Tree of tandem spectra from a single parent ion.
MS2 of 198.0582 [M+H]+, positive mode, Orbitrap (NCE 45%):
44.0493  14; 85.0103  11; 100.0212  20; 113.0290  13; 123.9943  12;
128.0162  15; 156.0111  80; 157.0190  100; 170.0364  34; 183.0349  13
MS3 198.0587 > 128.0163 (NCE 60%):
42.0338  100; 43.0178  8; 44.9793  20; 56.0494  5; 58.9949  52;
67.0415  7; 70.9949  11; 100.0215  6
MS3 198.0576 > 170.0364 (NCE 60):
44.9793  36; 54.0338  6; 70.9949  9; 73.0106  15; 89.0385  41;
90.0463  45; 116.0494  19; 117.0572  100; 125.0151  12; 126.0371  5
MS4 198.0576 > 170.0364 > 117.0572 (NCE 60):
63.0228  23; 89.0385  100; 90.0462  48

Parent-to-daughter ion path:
C9H12NO2S+ -(C4H6O)-> C5H6NOS+
Q: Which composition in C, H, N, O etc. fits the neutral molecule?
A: C9H11NO2S
Q: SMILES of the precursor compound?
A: Cc1nc(CC2CC2)sc1C(=O)O
